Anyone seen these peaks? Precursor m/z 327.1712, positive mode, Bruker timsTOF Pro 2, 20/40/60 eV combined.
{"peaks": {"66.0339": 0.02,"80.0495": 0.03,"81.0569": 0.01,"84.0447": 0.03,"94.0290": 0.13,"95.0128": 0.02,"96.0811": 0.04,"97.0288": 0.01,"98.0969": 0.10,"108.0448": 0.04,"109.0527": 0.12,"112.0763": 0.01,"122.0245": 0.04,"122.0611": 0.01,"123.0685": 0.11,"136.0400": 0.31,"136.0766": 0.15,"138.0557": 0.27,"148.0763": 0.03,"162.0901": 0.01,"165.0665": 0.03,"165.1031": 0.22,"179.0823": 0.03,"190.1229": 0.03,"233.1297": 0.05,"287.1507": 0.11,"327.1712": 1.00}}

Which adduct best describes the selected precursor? [M+H]+. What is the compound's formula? C19H22N2O3. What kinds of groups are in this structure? amide; benzene ring; pyridine; piperidine. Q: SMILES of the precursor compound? Cn1cc(C(=O)N2CCC(COc3ccccc3)CC2)ccc1=O.
